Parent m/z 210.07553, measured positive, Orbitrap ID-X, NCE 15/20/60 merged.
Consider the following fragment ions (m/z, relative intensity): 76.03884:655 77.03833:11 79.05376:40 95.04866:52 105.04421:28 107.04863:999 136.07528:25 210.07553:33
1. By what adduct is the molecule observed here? [M+H]+
2. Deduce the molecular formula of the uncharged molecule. C10H11NO4
3. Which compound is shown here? 4-Hydroxyphenylacetylglycine
4. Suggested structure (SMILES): O=C(O)CNC(=O)Cc1ccc(O)cc1
